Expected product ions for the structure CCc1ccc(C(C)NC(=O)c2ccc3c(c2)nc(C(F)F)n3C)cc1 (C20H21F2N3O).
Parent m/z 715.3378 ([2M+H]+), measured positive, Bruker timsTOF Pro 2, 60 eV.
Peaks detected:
• [133.1017]=1.00
• [226.0788]=0.57
• [183.0722]=0.10
• [105.0700]=0.08
• [209.0509]=0.07
